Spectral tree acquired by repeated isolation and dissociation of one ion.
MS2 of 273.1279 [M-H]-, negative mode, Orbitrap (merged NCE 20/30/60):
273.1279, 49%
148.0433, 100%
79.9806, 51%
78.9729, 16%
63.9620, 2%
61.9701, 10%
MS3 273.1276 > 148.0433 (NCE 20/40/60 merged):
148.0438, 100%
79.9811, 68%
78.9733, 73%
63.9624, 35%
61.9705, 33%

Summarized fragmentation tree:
C12H21N2O3S- -(C7H11NO)-> C5H10NO2S-
Which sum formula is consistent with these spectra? C12H22N2O3S. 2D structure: O=C(NCC1CCCC1)NS(=O)(=O)C1CCCC1.
